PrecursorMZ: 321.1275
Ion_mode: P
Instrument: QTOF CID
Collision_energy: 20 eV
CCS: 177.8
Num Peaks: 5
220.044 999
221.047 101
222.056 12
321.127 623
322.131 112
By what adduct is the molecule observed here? [M+H]+
Which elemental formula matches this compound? C16H20N2O3S
Detected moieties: phenol; methoxy; tertiary amine; benzene ring; morpholine; thiazole
Top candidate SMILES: COc1cc(-c2nc(CN3CCOCC3C)cs2)ccc1O
Putative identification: 2-methoxy-4-{4-[(3-methylmorpholin-4-yl)methyl]-1,3-thiazol-2-yl}phenol
